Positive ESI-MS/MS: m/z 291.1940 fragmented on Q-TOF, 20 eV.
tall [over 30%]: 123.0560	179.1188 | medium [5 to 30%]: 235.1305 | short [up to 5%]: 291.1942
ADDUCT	[M+H]+
CANDIDATE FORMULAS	C13H27ClN4O (-2.1 ppm), C14H22N6O (+4.2 ppm), C18H26O3 (-5.1 ppm), C14H30N2S2 (+5.8 ppm); 13 CHNOPSFCl formulas within 10 ppm
FORMULA	C14H22N6O
SMILES	CCc1c(C(=O)NC(C)c2nc[nH]n2)cnn1C(C)(C)C
